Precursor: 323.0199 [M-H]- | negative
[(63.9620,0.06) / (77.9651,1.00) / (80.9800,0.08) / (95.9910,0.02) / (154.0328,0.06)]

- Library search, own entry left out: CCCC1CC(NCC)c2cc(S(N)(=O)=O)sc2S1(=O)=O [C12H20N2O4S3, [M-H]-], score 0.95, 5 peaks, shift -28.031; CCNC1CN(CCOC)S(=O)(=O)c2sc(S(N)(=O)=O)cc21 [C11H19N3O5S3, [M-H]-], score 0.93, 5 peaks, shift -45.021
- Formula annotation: C10H16N2O4S3
- Annotate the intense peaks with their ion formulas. 80.9800 C4HS-, 77.9651 NO2S-, 63.9620 O2S-
- Total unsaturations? 4
- Functional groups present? sulfone; secondary amine; sulfonamide; thiophene
- SMILES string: CCNC1CC(C)S(=O)(=O)c2sc(S(N)(=O)=O)cc21
- What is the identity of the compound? dorzolamide
- Instrument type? Orbitrap ID-X
- Collision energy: NCE 60%
